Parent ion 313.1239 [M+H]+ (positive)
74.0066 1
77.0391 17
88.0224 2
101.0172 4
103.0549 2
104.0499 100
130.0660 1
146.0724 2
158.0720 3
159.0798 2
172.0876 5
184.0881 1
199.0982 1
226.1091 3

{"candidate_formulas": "C12H23ClFN2O2P (-1.1 ppm), C13H25ClO4S (+1.3 ppm), C15H16N6S (+2.9 ppm), C9H18F2N6O2S (-4.4 ppm), C19H20O2S (-5.7 ppm); 48 CHNOPSFCl formulas within 10 ppm", "formula": "C15H16N6S", "diagnostic_ions": "77.0391 = phenyl", "smiles": "CCc1nsc(N2CCn3c(nnc3-c3ccccc3)C2)n1", "instrument": "Bruker timsTOF Pro 2", "collision_energy": "60 eV", "ccs": "176.0"}
